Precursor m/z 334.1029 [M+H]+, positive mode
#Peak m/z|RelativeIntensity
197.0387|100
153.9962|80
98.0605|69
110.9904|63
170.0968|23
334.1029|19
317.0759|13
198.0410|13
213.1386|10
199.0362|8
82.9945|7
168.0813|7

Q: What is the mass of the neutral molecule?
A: 333.0947
Q: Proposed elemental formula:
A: C16H16FN3O2S
Q: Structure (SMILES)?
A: NC(=O)c1ccc(C(=O)N2CCNCC2c2cccc(F)c2)s1
Q: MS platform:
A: Bruker timsTOF Pro 2
Q: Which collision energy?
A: 20/40/60 eV combined
Q: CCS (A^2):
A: 184.2
